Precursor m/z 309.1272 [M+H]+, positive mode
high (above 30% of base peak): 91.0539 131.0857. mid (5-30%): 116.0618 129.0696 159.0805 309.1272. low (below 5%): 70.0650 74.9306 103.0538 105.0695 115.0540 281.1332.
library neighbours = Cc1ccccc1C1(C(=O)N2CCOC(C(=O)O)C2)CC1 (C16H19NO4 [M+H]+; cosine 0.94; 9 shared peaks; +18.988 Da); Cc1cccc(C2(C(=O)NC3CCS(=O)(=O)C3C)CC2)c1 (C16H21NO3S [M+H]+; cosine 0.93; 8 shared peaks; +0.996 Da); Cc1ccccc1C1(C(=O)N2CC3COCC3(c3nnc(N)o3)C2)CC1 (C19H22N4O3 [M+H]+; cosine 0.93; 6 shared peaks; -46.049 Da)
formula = C15H20N2O3S
smiles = c1c(C)cccc1C1(C(=O)N2CCC(S(N)(=O)=O)C2)CC1
instrument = Orbitrap ID-X
collision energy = merged NCE 20/30/60
